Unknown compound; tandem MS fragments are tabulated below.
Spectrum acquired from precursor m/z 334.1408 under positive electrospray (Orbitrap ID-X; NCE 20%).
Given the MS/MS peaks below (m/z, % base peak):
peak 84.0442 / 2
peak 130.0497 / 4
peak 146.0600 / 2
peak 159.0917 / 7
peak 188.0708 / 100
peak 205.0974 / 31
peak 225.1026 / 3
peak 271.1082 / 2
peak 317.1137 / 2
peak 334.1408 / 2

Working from [M+H]+: M = 334.1408 - 1.0073 = 333.1335 Da.
We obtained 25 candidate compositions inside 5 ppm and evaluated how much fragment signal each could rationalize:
C8H21ClFN7O4 +2.3 ppm, 70%
C16H19N3O5 +3.2 ppm, 100%
C14H16FN7O2 -4.3 ppm, 96%
Since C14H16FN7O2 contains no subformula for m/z 130.0497, and C16H19N3O5 yields C5H8NO3+, the latter is preferred.
Fragment-based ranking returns C16H19N3O5; error = +3.2 ppm, RDBE = 9.
Fragment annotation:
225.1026 C14H13N2O+, loss of C2H7NO4
205.0974 C11H13N2O2+, loss of pyroglutamic acid (C5H7NO3)
188.0708 C11H10NO2+, loss of C5H10N2O3
159.0917 C10H11N2+, loss of C6H9NO5; tryptophan immonium
130.0497 C5H8NO3+, loss of C11H12N2O2
Identified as Bestim (C16H19N3O5); SMILES: NC(CCC(=O)NC(Cc1c[nH]c2ccccc12)C(=O)O)C(=O)O
What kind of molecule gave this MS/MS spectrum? Carboxylic acids and derivatives / Amino acids, peptides, and analogues
